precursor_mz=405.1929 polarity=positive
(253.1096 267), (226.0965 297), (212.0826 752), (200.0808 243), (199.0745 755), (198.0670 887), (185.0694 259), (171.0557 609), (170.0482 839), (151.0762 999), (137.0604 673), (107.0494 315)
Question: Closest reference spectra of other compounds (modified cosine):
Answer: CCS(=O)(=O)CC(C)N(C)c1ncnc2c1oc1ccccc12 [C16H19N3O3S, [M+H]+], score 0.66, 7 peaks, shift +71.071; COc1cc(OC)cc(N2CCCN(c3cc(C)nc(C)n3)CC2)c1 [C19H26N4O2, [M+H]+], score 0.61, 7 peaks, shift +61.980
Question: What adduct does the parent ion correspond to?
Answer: [M+H]+
Question: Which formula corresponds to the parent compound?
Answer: C23H24N4O3
Question: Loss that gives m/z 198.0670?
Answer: C12H17NO2
Question: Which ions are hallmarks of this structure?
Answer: 107.0494 = hydroxybenzyl
Question: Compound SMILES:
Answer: COc1ccc(CN2CCN(c3ncnc4c3oc3ccccc34)CC2)cc1OC
Question: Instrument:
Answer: Bruker timsTOF Pro 2
Question: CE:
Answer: 60 eV
Question: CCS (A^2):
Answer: 204.7
